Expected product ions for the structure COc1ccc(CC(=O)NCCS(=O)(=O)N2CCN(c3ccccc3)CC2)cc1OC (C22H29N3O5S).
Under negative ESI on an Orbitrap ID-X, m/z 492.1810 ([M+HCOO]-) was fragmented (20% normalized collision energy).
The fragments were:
44.9976:86%
225.0692:100%
284.0587:6%
446.1747:35%
